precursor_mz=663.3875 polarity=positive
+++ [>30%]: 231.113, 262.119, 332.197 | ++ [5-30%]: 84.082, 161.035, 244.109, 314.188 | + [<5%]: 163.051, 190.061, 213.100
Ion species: [2M+H]+. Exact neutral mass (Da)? 331.1896. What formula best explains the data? C18H25N3O3. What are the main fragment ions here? 332.197 C18H26N3O3+, 314.188 C18H24N3O2+, 262.119 C13H16N3O3+, 244.109 C13H14N3O2+, 231.113 C13H15N2O2+, 163.051 C8H7N2O2+, 161.035 C8H5N2O2+, 84.082 C5H10N+. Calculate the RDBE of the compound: 8. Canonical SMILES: CC(C)(C)Cn1c(=O)[nH]c2cccc(C(=O)NCC3CC(O)C3)c21. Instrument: Bruker timsTOF Pro 2. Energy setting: 40 eV. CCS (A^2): 256.0.
